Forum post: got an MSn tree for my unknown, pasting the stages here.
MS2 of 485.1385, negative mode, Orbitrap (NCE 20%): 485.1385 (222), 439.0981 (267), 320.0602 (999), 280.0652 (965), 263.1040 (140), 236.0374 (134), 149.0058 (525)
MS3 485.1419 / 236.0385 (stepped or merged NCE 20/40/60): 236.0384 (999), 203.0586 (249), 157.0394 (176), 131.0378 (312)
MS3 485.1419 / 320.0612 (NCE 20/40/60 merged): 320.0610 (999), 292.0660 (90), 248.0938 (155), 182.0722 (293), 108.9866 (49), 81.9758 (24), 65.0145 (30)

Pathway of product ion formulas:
C25H21N6O3S-, minus C14H11N5 gives C11H10NO3S-
C25H21N6O3S-, minus C9H11NO2 gives C16H10N5OS-
Precursor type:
[M-H]-
Top-ranked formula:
C25H22N6O3S
Structure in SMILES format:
CCOC(=O)c1ccccc1NC(=O)CSc1nnc2c3cc(-c4ccc(C)cc4)nn3ccn12
